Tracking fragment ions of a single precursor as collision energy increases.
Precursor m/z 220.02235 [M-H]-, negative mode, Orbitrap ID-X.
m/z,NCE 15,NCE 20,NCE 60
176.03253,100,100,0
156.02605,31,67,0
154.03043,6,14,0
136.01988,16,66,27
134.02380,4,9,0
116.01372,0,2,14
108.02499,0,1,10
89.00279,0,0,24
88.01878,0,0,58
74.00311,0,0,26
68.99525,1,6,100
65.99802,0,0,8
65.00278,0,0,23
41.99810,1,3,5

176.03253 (C7H5F3NO-) is most intense at low collision energy but is overtaken by 68.99525 (CF3-) at high collision energy.
1. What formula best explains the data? C8H6F3NO3
2. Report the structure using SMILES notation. O=C(O)c1cccn(CC(F)(F)F)c1=O
